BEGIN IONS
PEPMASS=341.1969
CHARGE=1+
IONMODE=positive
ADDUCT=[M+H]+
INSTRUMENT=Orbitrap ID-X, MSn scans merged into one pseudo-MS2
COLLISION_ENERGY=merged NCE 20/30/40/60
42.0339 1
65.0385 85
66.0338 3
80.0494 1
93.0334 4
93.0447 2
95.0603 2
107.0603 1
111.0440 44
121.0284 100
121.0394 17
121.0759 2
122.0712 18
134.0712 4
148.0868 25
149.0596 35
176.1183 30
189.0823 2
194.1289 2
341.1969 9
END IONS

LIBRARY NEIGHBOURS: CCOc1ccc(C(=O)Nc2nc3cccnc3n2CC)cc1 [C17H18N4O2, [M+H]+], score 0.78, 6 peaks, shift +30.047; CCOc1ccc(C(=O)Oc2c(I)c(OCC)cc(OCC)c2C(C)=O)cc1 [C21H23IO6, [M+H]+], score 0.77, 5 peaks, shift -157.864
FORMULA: C19H24N4O2
PRECURSOR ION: C19H25N4O2+
FRAGMENTS: 176.1183 C10H14N3+; 149.0596 C9H9O2+; 148.0868 C8H10N3+; 121.0284 C7H5O2+; 65.0385 C5H5+
RDBE: 10
SMILES: CCOc1ccc(C(=O)NC2CCCN(c3ccc(C)nn3)C2)cc1
